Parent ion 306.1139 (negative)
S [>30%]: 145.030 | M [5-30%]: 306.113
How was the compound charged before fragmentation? [M-H]-. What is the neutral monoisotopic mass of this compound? 307.1208. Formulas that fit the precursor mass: C19H17NO3 (+1.1 ppm), C12H14FN7O2 (+6.1 ppm), C9H15F6N5 (-6.5 ppm), C17H14FN5 (-7.0 ppm); 37 CHNOPSFCl formulas within 10 ppm. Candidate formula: C19H17NO3. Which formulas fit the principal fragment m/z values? 145.030 C9H5O2-. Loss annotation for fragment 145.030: C10H11NO. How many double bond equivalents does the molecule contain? 12. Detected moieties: amide; benzene ring. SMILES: C(=O)(Nc1c(C)cccc1CC)c1cc(=O)c2ccccc2o1. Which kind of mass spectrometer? Bruker timsTOF Pro 2. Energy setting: 20 eV. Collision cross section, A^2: 176.1.
